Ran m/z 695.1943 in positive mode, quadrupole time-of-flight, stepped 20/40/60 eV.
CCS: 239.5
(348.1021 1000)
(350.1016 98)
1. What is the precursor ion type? [2M+H]+
2. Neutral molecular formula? C16H17N3O4S
3. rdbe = 10
